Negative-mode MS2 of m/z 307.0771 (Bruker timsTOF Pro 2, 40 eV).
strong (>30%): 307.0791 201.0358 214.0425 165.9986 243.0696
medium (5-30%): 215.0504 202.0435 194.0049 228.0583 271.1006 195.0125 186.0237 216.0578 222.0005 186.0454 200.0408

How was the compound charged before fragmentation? [M-H]-. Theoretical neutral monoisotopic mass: 308.0840. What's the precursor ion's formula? C14H13ClFN4O-. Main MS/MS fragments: 271.1006 C14H12FN4O-, 214.0425 C11H5FN3O-, 194.0049 C9H4ClFN2-. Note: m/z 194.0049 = C9H4ClFN2-. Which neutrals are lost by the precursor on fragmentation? ClH (hydrogen chloride) to 271.1006. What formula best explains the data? C14H14ClFN4O. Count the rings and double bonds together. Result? 9. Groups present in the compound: amide; primary amine; benzene ring; pyrrolidine; pyrazole; aryl fluoride; aryl chloride. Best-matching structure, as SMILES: NC1CCN(C(=O)c2c[nH]nc2-c2ccc(F)c(Cl)c2)C1.
